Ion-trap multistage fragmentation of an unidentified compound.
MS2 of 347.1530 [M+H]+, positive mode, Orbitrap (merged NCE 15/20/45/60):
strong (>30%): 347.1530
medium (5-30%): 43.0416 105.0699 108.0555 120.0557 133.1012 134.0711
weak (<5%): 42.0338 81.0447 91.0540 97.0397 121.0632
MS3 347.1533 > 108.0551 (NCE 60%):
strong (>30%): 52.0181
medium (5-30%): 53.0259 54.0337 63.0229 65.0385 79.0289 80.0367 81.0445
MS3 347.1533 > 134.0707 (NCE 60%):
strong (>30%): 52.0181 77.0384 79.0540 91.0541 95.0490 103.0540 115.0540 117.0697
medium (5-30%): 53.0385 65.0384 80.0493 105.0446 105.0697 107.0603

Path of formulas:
C17H23N4O2S+ -(C12H17NO2S)-> C5H6N3+
C17H23N4O2S+ -(C10H15NO2S)-> C7H8N3+
Question: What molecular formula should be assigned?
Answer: C17H22N4O2S
Question: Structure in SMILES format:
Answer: Cc1cc(C)c(C)c(S(=O)(=O)NC2CN(c3cnccn3)C2)c1C
